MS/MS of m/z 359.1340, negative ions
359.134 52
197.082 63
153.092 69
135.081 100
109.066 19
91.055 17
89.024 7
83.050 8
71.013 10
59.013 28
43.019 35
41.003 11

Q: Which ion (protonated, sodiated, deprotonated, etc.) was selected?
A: [M-H]-
Q: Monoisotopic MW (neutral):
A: 360.1420
Q: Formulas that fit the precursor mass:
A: C16H24O9 (-2.1 ppm), C14H30Cl2N2O2S (+2.1 ppm), C13H24N6O2S2 (+2.9 ppm); 42 CHNOPSFCl formulas within 5 ppm
Q: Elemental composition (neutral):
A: C16H24O9
Q: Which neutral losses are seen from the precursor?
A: C6H10O5 (an anhydrohexose) to 197.082
Q: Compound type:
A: Lipids and lipid-like molecules > Prenol lipids > Terpene glycosides
Q: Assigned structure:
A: C1(O)C(CO)OC(OC2OC=C(C(=O)O)C3CCC(C)C23)C(O)C1O
Q: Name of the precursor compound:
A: 8-Epideoxyloganic acid
Q: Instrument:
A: Orbitrap ID-X, MSn scans merged into one pseudo-MS2
Q: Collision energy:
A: NCE 20/30/40/60 merged
